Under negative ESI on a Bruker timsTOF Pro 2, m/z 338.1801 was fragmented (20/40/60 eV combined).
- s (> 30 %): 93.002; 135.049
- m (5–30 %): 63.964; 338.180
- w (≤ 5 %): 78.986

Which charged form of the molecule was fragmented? [M-H]-. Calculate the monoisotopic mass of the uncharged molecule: 339.1868. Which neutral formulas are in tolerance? C18H29NO3S (+1.7 ppm), C10H25N7O6 (+2.2 ppm), C15H28ClF2N3O (-4.5 ppm), C17H32Cl2FN (-6.5 ppm), C16H28F3NOS (+8.9 ppm); 28 CHNOPSFCl formulas within 10 ppm. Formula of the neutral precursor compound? C18H29NO3S. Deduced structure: CCCS(=O)(=O)C(C)C(=O)NCCc1ccc(C(C)(C)C)cc1.
